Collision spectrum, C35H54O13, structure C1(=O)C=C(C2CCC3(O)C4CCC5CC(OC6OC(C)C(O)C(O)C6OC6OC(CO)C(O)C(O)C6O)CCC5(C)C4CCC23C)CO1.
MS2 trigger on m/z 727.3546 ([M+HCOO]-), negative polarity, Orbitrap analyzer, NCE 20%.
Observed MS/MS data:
{71.0133, 10} "C3H3O2-"
{101.0239, 16} "C4H5O3-"
{113.0238, 10} "C5H5O3-"
{161.0448, 31} "C6H9O5-"
{519.2941, 28} "C29H43O8-"
{681.3470, 100} "C35H53O13-"
